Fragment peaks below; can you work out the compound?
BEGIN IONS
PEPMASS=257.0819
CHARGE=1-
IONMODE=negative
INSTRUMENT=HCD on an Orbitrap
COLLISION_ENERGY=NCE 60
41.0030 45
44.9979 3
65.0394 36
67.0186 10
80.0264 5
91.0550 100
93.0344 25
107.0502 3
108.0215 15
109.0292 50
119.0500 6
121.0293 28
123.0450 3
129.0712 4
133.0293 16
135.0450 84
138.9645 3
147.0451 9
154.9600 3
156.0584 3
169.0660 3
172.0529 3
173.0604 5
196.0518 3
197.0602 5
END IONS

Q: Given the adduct [M-H]-, what is the neutral mass? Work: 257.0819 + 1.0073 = 258.0892 Da.
14 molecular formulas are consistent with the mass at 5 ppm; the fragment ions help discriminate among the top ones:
C15H14O4 -0.1 ppm, 99%
C10H15ClN4O2 +3.2 ppm, 99%
C9H15N4O3P +3.9 ppm, 99%
C12H15FO5 -4.6 ppm, 94%
Rather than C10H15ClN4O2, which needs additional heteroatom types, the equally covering C15H14O4 is selected (-0.1 ppm, RDBE 9).
Peak-by-peak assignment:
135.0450 C8H7O2-, loss of C7H6O2
109.0292 C6H5O2-, loss of C9H8O2
91.0550 C7H7-, loss of C8H6O4
65.0394 C5H5-, loss of C10H8O4
41.0030 C2HO-, loss of C13H12O3
Bond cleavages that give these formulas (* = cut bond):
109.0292 *c1ccc(O)cc1O
Compound: Demethylvestitol, (R)-. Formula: C15H14O4. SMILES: Oc1ccc(C2COc3cc(O)ccc3C2)c(O)c1.
To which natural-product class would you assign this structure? Shikimates and Phenylpropanoids > Isoflavonoids
Family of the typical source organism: Fabaceae
